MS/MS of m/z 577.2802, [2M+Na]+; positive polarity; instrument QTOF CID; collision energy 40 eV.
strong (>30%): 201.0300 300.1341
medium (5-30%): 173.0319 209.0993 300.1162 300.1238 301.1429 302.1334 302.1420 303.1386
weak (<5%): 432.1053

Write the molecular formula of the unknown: C11H23N3O3S
Canonical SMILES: CCCNC(=O)CNS(=O)(=O)N1CCCCC1C
